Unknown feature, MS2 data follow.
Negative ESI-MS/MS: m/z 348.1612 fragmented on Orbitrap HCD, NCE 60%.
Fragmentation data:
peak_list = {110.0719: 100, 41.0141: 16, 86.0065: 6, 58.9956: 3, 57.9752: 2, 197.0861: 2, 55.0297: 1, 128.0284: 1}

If [M-H]- is correct, the neutral compound is 348.1612 + 1.0073 = 349.1685 Da.
5 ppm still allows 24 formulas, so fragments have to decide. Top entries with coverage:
C15H23N7OS 0.0 ppm, 100%
C12H24FN7O2S -3.3 ppm, 100%
C14H27N3O5S +3.8 ppm, 100%
C13H28N5O2PS -4.7 ppm, 100%
Spectrum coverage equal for C15H23N7OS and C14H27N3O5S. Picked C15H23N7OS, 0.0 ppm, RDBE 8.
Assign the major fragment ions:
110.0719 C5H8N3-, loss of C10H14N4OS
41.0141 CHN2-, loss of C14H21N5OS
Spectrum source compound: CCc1nsc(N2CCN(C(=O)Nc3cn(C)nc3CC)CC2)n1, C15H23N7OS.
